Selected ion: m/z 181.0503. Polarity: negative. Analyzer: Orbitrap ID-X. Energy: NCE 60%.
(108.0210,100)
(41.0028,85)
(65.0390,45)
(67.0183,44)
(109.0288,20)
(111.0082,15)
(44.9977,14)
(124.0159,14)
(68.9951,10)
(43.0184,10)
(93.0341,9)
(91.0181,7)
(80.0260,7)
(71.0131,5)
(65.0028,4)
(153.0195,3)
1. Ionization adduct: [M-H]-
2. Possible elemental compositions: C7H12F2OS (-0.6 ppm), C9H10O4 (-1.8 ppm), C4H11ClN4O2 (+2.9 ppm)
3. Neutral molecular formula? C9H10O4
4. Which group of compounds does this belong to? Benzenoids / Benzene and substituted derivatives
5. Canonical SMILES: CCOC(=O)c1cc(O)cc(O)c1
6. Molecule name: Ethyl 3,5-dihydroxybenzoate
